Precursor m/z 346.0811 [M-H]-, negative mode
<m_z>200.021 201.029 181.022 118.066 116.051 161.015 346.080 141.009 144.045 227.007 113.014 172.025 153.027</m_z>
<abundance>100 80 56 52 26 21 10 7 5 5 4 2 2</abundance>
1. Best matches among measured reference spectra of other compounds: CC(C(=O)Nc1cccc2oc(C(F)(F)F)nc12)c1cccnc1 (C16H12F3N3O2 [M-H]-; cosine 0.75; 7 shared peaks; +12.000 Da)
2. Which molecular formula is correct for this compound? C17H12F3N3O2
3. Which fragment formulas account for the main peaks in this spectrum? 201.029 C8H4F3N2O-; 200.021 C8H3F3N2O-; 181.022 C8H3F2N2O-; 118.066 C8H8N-; 116.051 C8H6N-
4. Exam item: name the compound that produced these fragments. (1R,2R)-2-(pyridin-3-yl)-N-[2-(trifluoromethyl)-1,3-benzoxazol-4-yl]cyclopropane-1-carboxamide
5. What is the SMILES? O=C(Nc1cccc2oc(C(F)(F)F)nc12)C1CC1c1cccnc1
6. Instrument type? Bruker timsTOF Pro 2
7. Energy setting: 40 eV
8. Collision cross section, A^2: 181.1
